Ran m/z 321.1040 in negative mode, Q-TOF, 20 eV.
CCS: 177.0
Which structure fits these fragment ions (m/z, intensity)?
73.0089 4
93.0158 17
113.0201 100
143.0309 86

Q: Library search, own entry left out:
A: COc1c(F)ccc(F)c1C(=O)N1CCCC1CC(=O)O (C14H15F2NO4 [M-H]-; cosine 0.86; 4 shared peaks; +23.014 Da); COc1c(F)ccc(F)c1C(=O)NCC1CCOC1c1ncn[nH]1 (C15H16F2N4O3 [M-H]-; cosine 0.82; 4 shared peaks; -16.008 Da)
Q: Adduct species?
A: [M-H]-
Q: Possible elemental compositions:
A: C12H12F2N8O (+3.3 ppm), C10H18N4O8 (-3.7 ppm), C16H16F2N2O3 (-5.0 ppm); 59 CHNOPSFCl formulas within 10 ppm
Q: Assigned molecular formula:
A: C16H16F2N2O3
Q: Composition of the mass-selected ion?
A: C16H15F2N2O3-
Q: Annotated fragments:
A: 143.0309 C7H5F2O-; 113.0201 C6H3F2-; 73.0089 C6H-
Q: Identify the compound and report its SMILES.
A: CCOc1cc(CNC(=O)c2c(F)ccc(F)c2OC)ccn1
Q: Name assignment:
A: N-[(2-ethoxypyridin-4-yl)methyl]-3,6-difluoro-2-methoxybenzamide
